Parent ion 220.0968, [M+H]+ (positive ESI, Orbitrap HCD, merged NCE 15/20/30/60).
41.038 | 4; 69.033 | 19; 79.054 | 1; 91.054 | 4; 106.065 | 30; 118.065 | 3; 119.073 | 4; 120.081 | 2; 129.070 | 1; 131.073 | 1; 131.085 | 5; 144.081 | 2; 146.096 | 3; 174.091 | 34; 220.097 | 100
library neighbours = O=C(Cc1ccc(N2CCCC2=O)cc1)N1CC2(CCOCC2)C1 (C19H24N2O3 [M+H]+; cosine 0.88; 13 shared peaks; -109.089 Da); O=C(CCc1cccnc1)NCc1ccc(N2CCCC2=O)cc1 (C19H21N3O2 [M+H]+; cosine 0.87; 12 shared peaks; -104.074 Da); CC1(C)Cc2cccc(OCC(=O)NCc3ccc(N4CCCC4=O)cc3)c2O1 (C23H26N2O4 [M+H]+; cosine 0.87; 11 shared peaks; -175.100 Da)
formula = C12H13NO3
fragments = 174.091 C11H12NO+, 131.085 C10H11+, 119.073 C8H9N+, 118.065 C8H8N+, 106.065 C7H8N+, 91.054 C7H7+, 69.033 C4H5O+, 41.038 C3H5+
diagnostic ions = 91.054 = benzyl/tropylium
smiles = O=C(O)Cc1ccc(N2CCCC2=O)cc1
